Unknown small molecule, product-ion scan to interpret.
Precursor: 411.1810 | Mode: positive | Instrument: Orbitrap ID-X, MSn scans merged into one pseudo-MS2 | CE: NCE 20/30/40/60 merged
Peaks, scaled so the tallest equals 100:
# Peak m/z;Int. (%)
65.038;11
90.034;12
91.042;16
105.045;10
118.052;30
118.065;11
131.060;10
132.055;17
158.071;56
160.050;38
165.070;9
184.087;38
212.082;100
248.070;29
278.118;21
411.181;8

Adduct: [M+H]+
Formula: C25H22N4O2
Smiles: COc1ccccc1C1C(C(=O)Nc2ccccc2)=C(C)Nc2nc3ccccc3n21
